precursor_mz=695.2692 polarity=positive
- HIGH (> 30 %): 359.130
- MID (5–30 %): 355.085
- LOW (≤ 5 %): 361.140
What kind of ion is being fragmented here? [2M+Na]+. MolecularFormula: C16H18F2N4O2. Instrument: Bruker timsTOF Pro 2. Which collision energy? 20 eV. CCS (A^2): 245.2.
